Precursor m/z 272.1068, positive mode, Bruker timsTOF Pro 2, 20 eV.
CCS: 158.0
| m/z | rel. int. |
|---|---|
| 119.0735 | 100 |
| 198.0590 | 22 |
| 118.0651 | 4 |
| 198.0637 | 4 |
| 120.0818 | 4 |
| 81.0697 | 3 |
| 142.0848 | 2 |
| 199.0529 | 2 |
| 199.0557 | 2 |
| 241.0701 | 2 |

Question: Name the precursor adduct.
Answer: [M+H]+
Question: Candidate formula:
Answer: C11H17N3O3S
Question: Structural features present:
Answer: aniline nitrogen; sulfonamide; urea; benzene ring
Question: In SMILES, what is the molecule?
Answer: O=S(C)(=O)Nc1ccccc1C(C)NC(=O)NC
